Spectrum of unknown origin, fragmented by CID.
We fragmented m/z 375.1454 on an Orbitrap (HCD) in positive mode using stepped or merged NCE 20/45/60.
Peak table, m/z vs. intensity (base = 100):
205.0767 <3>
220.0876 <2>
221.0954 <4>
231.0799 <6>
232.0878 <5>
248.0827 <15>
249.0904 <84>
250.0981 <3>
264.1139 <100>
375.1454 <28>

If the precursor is [M+H]+, then M = 375.1454 - 1.0073 = 374.1381 Da.
Candidates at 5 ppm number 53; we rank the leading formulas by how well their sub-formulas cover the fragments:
C21H18N4O3 +0.6 ppm, 100%
C11H16F2N10O3 +1.7 ppm, 100%
C13H22N6O5S +2.4 ppm, 100%
Tied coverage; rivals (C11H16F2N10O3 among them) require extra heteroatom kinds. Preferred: C21H18N4O3, +0.6 ppm, RDBE 15.
Peak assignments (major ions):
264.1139 C16H14N3O+, loss of C5H5NO2
248.0827 C15H10N3O+, loss of C6H9NO2
232.0878 C15H10N3+, loss of C6H9NO3
205.0767 C14H9N2+, loss of C7H10N2O3
The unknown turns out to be nmdpef; its formula is C21H18N4O3 and its SMILES is COc1ccc2c(n1)c(CCNC(=O)c1ccco1)c1n2Cc2cccnc2-1.
